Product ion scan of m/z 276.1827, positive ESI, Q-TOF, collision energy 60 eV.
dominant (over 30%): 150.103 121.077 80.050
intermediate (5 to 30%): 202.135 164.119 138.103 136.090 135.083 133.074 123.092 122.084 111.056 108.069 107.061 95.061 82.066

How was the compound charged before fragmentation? [M+H]+
Elemental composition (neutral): C14H21N5O
Which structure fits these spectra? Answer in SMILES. CCc1cc(N2CCC3C(C2)NC(=O)N3C)nc(C)n1
